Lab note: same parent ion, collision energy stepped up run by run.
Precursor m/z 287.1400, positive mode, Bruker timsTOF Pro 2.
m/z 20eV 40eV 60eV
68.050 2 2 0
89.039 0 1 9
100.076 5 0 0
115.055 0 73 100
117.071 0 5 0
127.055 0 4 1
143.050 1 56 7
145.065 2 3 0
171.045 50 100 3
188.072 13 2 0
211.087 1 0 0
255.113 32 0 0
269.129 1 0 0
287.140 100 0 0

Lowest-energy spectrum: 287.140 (C16H19N2O3+) on top. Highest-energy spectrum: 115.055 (C9H7+) on top.
{"adduct": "[M+H]+", "fragments": "255.113 C15H15N2O2+; 188.072 C11H10NO2+; 171.045 C11H7O2+; 143.050 C10H7O+; 115.055 C9H7+", "formula": "C16H18N2O3", "smiles": "COC1CNCC1NC(=O)c1cccc(-c2ccoc2)c1"}
